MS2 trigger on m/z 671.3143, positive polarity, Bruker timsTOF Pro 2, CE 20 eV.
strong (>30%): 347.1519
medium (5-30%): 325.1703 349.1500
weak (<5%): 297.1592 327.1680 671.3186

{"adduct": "[2M+Na]+", "formula": "C15H24N4O2S"}
